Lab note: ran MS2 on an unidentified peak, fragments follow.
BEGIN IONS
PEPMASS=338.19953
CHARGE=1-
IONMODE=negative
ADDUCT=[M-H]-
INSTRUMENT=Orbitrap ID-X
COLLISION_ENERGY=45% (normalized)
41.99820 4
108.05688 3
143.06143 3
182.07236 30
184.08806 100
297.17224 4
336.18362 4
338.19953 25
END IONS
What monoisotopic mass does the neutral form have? 339.2059. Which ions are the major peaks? 297.17224 C17H21N4O-, 184.08806 C11H10N3-, 182.07236 C11H8N3-, 108.05688 C5H6N3-, 41.99820 CNO-. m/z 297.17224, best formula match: C17H21N4O-. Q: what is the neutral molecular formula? C19H25N5O. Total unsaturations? 10. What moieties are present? amide; secondary amine; aniline nitrogen; benzene ring; piperidine. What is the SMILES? Cc1ccc(Nc2cccc(C(=O)NCC3(C)CCNCC3)c2)nn1.
